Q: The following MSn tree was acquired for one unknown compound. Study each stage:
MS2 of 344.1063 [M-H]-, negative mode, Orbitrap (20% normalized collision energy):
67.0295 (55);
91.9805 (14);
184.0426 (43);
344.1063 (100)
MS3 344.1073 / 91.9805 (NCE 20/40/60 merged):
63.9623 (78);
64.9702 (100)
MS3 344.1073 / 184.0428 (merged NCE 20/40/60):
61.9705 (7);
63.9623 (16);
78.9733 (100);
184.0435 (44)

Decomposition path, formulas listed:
C17H18N3O3S-, minus C16H16N2O gives CH2NO2S-
C17H18N3O3S-, minus C9H8N2O gives C8H10NO2S-
Molecular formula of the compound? C17H19N3O3S
Molecular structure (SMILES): Cc1cccc(CS(=O)(=O)NCC(c2ccco2)n2cccn2)c1
